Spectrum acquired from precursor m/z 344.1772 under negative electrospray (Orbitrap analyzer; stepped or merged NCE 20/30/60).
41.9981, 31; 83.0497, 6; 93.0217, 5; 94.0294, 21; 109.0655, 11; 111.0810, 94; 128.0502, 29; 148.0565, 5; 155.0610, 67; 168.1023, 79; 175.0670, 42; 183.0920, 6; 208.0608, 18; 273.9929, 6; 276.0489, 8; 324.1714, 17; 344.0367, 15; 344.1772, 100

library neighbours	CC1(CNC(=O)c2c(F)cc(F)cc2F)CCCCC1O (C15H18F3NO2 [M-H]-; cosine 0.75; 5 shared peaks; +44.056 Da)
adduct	[M-H]-
formula	C19H24FN3O2
fragments	324.1714 C19H22N3O2-; 175.0670 C10H8FN2-; 168.1023 C9H14NO2-; 155.0610 C10H7N2-; 111.0810 C7H11O-; 109.0655 C7H9O-; 94.0294 C5H4NO-; 41.9981 CNO-
smiles	Cn1cc(-c2ccc(F)c(C(=O)NCC3(C)CCCCC3O)c2)cn1
